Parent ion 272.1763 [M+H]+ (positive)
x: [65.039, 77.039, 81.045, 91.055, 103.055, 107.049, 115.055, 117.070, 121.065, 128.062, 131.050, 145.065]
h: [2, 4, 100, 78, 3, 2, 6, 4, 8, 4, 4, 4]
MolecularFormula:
C16H21N3O
Fragmentation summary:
131.050 C9H7O+; 121.065 C8H9O+; 115.055 C9H7+; 91.055 C7H7+; 81.045 C4H5N2+
Diagnostic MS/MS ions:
91.055 = benzyl/tropylium; 77.039 = phenyl
What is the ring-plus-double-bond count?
8
What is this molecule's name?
5-({2-[(2-methoxyphenyl)methyl]pyrrolidin-1-yl}methyl)-1H-pyrazole
Annotated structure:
COc1ccccc1CC1CCCN1Cc1ccn[nH]1
Instrument:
Bruker timsTOF Pro 2
Collision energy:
60 eV
Collision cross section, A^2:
159.2
